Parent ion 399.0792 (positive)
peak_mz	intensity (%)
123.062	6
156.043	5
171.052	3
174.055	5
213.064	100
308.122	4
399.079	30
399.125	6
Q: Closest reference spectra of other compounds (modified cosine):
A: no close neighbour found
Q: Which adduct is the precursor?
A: [M+Na]+
Q: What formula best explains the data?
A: C18H17FN2O4S
Q: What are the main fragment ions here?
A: 213.064 C10H10N2NaO2+, 174.055 C10H8NO2+, 123.062 C8H8F+
Q: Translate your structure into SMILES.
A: COc1ccc(-c2noc(CS(=O)(=O)C(C)c3ccccc3F)n2)cc1
Q: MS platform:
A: Bruker timsTOF Pro 2
Q: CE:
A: 20 eV
Q: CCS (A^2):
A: 190.8
